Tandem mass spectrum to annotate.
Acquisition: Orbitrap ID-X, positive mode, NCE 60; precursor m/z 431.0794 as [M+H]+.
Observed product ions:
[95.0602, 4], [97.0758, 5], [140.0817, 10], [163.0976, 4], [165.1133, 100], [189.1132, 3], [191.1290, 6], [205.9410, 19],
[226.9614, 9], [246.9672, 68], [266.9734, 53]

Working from [M+H]+: M = 431.0794 - 1.0073 = 430.0721 Da.
Allowing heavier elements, C16H18BrF3N6 fits at -1.7 ppm (RDBE 9).
Candidate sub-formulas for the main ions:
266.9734 C8H7BrF3N2+, loss of C8H12N4
246.9672 C8H6BrF2N2+, loss of C8H13FN4
226.9614 C8H5BrFN2+, loss of C8H14F2N4
205.9410 C6H3BrF2N+, loss of C10H16FN5
165.1133 C8H13N4+, loss of C8H6BrF3N2
Structure: CN(C)c1ccnc(N2CCN(c3ncc(Br)cc3C(F)(F)F)CC2)n1 (C16H18BrF3N6).
